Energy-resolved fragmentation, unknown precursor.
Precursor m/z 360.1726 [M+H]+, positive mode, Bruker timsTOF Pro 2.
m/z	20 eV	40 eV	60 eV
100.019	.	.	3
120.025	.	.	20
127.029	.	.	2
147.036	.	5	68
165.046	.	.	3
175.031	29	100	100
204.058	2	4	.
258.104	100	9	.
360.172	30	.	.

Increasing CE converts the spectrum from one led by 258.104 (C14H13FN3O+) to one led by 175.031 (C9H4FN2O+).
- What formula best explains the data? C19H22FN3O3
- Compound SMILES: O=C(c1cc2nccnc2cc1F)N1CCC(OCC2CCCO2)CC1
